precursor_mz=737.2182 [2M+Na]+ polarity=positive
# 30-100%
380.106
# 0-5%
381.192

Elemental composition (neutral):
C18H19N3O3S
Precursor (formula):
C36H38N6NaO6S2+
Instrument:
Bruker timsTOF Pro 2
Energy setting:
stepped 20/40/60 eV
Collision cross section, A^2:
278.6
